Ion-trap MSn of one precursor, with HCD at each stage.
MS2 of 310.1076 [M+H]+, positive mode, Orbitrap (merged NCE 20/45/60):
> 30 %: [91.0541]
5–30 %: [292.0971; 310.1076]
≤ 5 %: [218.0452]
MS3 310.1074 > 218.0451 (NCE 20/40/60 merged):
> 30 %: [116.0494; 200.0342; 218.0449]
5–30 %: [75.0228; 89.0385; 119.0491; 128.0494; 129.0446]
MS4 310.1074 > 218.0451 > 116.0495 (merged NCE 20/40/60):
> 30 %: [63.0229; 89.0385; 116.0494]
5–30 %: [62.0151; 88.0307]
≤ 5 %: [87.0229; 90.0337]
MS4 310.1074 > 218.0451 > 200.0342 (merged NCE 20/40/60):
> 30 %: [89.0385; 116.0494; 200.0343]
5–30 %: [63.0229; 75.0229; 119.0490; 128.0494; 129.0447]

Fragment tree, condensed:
C18H16NO4+ -(C7H8)-> C11H8NO4+ -(H2O)-> C11H6NO3+
formula: C18H15NO4
smiles: CN(Cc1ccccc1)c1ccc2cc(C(=O)O)c(=O)oc2c1
name: 7ACC2
